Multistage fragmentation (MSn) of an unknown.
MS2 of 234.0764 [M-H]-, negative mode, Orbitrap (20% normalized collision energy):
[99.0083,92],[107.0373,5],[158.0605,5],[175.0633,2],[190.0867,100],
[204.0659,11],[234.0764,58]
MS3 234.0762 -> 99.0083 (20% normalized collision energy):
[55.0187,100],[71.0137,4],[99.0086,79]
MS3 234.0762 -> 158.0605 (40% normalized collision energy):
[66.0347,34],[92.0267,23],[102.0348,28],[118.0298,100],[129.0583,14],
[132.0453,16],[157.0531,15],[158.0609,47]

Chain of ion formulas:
C12H12NO4- -(C8H9NO)-> C4H3O3-
C12H12NO4- -(C2H4O3)-> C10H8NO-
formula	C12H13NO4
smiles	COc1ccccc1N1CC(C(=O)O)CC1=O
